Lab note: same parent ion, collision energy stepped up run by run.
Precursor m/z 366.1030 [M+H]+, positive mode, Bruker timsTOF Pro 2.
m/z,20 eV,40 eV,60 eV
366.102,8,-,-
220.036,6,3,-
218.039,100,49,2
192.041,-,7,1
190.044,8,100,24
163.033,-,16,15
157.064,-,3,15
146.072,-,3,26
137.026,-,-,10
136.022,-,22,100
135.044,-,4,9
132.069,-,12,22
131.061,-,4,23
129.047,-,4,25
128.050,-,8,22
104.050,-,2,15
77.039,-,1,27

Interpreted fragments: 190.044 C9H8N3S+, 163.033 C8H7N2S+, 146.072 C8H8N3+, 132.069 C8H8N2+, 131.061 C8H7N2+, 77.039 C6H5+
Q: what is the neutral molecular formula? C18H15N5O2S
Which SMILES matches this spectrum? c1(OC)ccccc1-c1noc(CSc2nncn2-c2ccccc2)n1
Proposed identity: 3-(2-methoxyphenyl)-5-{[(4-phenyl-4H-1,2,4-triazol-3-yl)sulfanyl]methyl}-1,2,4-oxadiazole
